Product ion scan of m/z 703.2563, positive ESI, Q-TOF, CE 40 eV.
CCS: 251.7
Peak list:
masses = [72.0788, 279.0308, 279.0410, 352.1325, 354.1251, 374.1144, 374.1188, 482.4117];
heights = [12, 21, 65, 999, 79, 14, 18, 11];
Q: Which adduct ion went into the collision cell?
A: [2M+H]+
Q: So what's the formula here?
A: C16H21N3O4S
Q: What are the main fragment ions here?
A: 352.1325 C16H22N3O4S+
Q: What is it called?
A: 6-(diethylsulfamoyl)-2-hydroxy-N,N-dimethylquinoline-4-carboxamide
Q: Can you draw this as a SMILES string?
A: CCN(CC)S(=O)(=O)c1ccc2nc(O)cc(C(=O)N(C)C)c2c1
